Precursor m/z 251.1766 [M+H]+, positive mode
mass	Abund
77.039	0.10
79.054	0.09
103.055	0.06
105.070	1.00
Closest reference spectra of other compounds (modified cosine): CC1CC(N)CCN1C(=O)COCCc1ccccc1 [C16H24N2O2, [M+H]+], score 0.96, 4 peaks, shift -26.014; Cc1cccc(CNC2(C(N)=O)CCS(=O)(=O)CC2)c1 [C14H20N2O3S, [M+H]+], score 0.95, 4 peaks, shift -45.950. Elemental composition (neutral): C14H22N2O2. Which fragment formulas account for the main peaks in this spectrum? 105.070 C8H9+; 79.054 C6H7+; 77.039 C6H5+. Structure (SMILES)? COCCN(Cc1cccc(C)c1)C(C)C(N)=O. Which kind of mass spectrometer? Bruker timsTOF Pro 2. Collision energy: 40 eV.
